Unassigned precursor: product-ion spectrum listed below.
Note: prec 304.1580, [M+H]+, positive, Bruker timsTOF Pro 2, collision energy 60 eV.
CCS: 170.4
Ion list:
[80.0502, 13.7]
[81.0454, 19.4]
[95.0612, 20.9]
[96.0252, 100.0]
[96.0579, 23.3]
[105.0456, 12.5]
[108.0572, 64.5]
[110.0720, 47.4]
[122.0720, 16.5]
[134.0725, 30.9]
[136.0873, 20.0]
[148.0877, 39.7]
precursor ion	C15H19FN5O+
fragments	136.0873 C7H10N3+, 96.0252 C5H3FN+
formula	C15H18FN5O
rdbe	9
groups	amide; pyridine; piperidine; pyrazole; aryl fluoride
smiles	Cn1nccc1N1CCCC(NC(=O)c2ccc(F)cn2)C1
